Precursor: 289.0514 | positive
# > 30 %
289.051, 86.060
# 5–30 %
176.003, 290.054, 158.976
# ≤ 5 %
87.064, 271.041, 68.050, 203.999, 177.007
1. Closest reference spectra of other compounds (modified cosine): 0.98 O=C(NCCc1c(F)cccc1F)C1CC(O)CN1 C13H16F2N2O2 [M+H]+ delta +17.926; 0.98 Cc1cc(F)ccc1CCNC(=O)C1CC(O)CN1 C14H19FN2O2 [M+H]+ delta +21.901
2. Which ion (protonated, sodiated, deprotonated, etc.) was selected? [M+H]+
3. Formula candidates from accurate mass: C6H11F3N6S2 (+0.9 ppm), C12H14Cl2N2O2 (+3.1 ppm), C10H18ClFO2S2 (+7.1 ppm), C8H6F2N6O4 (+7.9 ppm), C10H12N2O6S (+8.7 ppm); 54 CHNOPSFCl formulas within 10 ppm
4. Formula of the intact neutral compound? C12H14Cl2N2O2
5. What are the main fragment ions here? 176.003 C7H8Cl2N+, 158.976 C7H5Cl2+, 86.060 C4H8NO+
6. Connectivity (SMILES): O=C(NCc1c(Cl)cccc1Cl)C1CC(O)CN1
7. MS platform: Bruker timsTOF Pro 2
8. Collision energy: 20 eV
9. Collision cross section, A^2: 166.9
